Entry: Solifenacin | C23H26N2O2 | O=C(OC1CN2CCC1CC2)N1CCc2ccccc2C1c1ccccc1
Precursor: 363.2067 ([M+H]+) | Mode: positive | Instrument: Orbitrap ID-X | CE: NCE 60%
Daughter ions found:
strong (>30%): 81.070 [C6H9+] 82.065 [C5H8N+] 105.034 110.097 [C7H12N+] 115.054 [C9H7+] 178.078 [C14H10+] 193.102 [C15H13+]
medium (5-30%): 42.034 [C2H4N+] 55.054 [C4H7+] 56.050 [C3H6N+] 68.049 [C4H6N+] 79.054 [C6H7+] 91.054 [C7H7+] 130.065 [C9H8N+] 158.061 [C10H8NO+] 165.071 [C13H9+]
